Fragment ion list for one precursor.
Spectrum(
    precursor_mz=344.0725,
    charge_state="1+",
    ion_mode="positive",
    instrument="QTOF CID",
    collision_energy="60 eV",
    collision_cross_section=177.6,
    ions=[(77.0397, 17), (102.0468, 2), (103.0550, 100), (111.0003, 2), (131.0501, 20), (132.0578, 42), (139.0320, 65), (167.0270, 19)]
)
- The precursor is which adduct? [M+H]+
- Elemental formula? C15H18ClNO4S
- Proposed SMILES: O=C(NC1CCS(=O)(=O)CC1)C1CCOc2ccc(Cl)cc21
